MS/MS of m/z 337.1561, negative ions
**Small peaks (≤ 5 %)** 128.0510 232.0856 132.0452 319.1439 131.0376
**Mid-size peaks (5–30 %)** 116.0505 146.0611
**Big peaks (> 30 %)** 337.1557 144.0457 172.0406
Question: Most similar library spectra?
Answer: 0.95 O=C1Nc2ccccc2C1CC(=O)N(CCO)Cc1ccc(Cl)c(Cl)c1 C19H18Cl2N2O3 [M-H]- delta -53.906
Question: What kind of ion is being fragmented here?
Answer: [M-H]-
Question: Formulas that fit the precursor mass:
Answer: C20H22N2O3 (+1.0 ppm), C18H24F2N2S (+1.6 ppm), C18H21F3N2O (+8.2 ppm); 45 CHNOPSFCl formulas within 10 ppm
Question: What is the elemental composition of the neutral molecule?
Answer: C20H22N2O3
Question: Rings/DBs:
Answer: 11
Question: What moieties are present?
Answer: amide, lactam, alcohol, benzene ring
Question: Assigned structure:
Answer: Cc1ccc(CN(CCO)C(=O)CC2C(=O)Nc3ccccc32)cc1
Question: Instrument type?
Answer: Bruker timsTOF Pro 2
Question: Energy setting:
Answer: 20/40/60 eV combined
Question: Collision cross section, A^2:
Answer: 181.3
